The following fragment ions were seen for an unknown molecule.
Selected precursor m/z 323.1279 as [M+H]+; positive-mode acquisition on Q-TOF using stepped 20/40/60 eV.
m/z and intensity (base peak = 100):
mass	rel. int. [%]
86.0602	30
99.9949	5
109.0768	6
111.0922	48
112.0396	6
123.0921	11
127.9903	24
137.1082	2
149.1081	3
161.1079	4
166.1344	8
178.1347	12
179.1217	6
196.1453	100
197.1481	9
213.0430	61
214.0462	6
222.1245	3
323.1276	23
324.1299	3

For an [M+H]+ ion, the uncharged species has mass 323.1279 - 1.0073 = 322.1206 Da.
Accurate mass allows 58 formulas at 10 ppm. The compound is C15H19ClN4O2 (+3.0 ppm, 8 rings plus double bonds).
Subformula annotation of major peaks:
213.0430 C9H10ClN2O2+, loss of C6H10N2
196.1453 C10H18N3O+, loss of C5H2ClNO
178.1347 C10H16N3+, loss of C5H4ClNO2
166.1344 C9H16N3+, loss of C6H4ClNO2
127.9903 C5H3ClNO+, loss of C10H17N3O
123.0921 C7H11N2+, loss of C8H9ClN2O2
112.0396 C5H6NO2+, loss of C10H14ClN3
111.0922 C6H11N2+, loss of C9H9ClN2O2
86.0602 C4H8NO+, loss of C11H12ClN3O
The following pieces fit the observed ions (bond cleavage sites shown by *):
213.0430 *C1OCCC1NC(=O)c1cc(Cl)c[nH]1
196.1453 *NC1CCOC1c1c(C)nn(C)c1C
127.9903 *C(=O)c1cc(Cl)c[nH]1
123.0921 *C(*)c1c(C)nn(C)c1C
All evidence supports C15H19ClN4O2 with the connectivity Cc1nn(C)c(C)c1C1OCCC1NC(=O)c1cc(Cl)c[nH]1.
